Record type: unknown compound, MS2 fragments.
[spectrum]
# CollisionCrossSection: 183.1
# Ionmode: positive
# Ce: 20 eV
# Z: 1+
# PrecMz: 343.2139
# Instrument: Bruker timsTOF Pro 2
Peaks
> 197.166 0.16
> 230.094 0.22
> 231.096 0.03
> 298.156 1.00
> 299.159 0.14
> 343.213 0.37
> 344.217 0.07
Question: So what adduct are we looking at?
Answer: [M+H]+
Question: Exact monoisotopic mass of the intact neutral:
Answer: 342.2056
Question: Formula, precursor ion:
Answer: C19H27N4O2+
Question: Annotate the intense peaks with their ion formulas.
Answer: 298.156 C17H20N3O2+; 230.094 C12H12N3O2+; 197.166 C11H21N2O+
Question: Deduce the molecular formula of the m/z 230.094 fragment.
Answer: C12H12N3O2+
Question: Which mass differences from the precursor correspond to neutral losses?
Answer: C2H7N (dimethylamine or ethylamine) to 298.156
Question: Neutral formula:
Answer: C19H26N4O2
Question: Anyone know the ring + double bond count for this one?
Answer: 9
Question: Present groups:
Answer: amide, tertiary amine, benzene ring
Question: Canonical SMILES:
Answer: C(CN(C)C)N(C(=O)Cn1ncc(=O)c2ccccc21)C1CCCC1
